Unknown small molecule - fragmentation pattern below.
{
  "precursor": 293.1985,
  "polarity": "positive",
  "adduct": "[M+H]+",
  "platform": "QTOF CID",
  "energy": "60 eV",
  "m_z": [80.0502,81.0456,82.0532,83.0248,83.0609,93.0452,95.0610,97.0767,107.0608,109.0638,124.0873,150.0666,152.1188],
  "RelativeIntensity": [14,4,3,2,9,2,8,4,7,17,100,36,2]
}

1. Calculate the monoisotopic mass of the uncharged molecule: 292.1899
2. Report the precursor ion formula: C15H25N4O2+
3. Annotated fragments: 150.0666 C7H8N3O+, 124.0873 C6H10N3+, 109.0638 C7H9O+, 83.0609 C4H7N2+, 80.0502 C5H6N+
4. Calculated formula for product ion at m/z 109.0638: C7H9O+
5. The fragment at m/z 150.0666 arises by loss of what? C8H17NO
6. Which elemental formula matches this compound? C15H24N4O2
7. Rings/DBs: 6
8. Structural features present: urea; pyrazole
9. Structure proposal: Cn1nc(C2CCC2)cc1NC(=O)NC1(C)CCOCC1
